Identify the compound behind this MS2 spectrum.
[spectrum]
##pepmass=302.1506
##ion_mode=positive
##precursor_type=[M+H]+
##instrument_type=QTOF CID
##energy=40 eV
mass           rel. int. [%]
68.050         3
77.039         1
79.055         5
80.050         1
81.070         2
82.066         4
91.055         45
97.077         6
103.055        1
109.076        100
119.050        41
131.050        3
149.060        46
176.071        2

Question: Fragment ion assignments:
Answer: 149.060 C9H9O2+, 119.050 C8H7O+, 109.076 C6H9N2+, 97.077 C5H9N2+, 91.055 C7H7+, 79.055 C6H7+, 68.050 C4H6N+
Question: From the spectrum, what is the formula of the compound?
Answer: C16H19N3O3
Question: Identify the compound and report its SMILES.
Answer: O1COc2ccc(CCNC(=O)Cn3nc(C)cc3C)cc21
